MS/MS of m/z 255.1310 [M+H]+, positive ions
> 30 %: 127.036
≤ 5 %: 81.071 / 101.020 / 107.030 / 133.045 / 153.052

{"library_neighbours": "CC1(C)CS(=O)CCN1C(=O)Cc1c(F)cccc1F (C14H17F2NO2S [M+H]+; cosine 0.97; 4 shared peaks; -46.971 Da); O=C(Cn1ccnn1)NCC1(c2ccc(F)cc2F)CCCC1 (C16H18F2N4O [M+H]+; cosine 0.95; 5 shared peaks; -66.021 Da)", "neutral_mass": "254.1231", "formula": "C13H16F2N2O", "smiles": "NC(=O)NCC1(c2ccc(F)cc2F)CCCC1", "instrument": "Bruker timsTOF Pro 2", "collision_energy": "40 eV", "ccs": "157.8"}
